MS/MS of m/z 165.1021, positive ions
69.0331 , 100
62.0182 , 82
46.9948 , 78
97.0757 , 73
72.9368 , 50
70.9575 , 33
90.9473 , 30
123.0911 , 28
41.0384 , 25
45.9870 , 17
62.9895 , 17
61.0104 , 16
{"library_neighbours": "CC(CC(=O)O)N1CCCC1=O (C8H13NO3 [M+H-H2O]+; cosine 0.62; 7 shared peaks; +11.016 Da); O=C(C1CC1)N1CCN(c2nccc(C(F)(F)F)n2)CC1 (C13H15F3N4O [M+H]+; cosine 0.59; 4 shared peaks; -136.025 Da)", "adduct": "[M+H-H2O]+", "formula": "C9H14N2O2", "smiles": "Cc1cc(C)n(C(C)CC(=O)O)n1", "instrument": "Orbitrap ID-X", "collision_energy": "NCE 60"}
